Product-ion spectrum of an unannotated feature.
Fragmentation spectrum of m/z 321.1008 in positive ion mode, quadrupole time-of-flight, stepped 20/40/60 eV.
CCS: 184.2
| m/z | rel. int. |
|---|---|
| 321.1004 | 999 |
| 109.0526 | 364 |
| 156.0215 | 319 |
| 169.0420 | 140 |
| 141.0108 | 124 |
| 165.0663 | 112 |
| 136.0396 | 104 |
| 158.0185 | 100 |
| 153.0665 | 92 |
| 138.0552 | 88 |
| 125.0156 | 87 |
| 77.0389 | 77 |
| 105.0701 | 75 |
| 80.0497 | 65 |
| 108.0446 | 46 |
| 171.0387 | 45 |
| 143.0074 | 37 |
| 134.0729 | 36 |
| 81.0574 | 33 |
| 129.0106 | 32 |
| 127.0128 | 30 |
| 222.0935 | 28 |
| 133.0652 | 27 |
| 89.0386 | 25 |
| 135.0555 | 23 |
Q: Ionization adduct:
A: [M+H]+
Q: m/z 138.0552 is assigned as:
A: C7H8NO2+
Q: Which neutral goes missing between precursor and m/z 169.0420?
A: C7H8N2O2
Q: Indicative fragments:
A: 125.0156 = chlorobenzyl, 77.0389 = phenyl
Q: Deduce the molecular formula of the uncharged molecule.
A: C16H17ClN2O3
Q: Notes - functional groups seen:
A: amide, benzene ring, pyridine, aryl chloride
Q: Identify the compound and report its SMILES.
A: CCOc1cc(Cl)ccc1CNC(=O)c1ccc(=O)n(C)c1
